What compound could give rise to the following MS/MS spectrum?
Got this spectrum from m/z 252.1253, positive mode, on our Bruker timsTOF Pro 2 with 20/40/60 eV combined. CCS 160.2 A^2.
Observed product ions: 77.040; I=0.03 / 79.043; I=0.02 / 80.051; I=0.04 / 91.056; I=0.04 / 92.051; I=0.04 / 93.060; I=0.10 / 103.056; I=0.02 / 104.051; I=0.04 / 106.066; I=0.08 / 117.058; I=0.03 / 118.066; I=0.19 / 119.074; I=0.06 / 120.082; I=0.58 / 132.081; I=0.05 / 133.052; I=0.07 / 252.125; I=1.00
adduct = [M+H]+
formula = C14H13N5
smiles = N#Cc1cncc(N2CCC(c3ccncc3)C2)n1
